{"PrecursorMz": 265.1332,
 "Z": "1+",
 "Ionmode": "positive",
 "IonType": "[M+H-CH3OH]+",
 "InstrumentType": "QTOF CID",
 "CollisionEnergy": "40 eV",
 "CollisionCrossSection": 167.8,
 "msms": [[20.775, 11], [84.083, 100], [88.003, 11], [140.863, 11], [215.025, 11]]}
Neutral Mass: 296.1536
Candidate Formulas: C10H24N4O4S (+1.1 ppm), C9H22FN6O2P (-1.5 ppm), C15H21FN2O3 (-5.0 ppm), C11H25FN4S2 (+5.6 ppm); 24 CHNOPSFCl formulas within 10 ppm
Formula: C15H21FN2O3
Groups: alcohol, methoxy, urea, benzene ring, pyrrolidine, aryl fluoride
Smiles: COC(CNC(=O)N1CCCC1CO)c1ccc(F)cc1
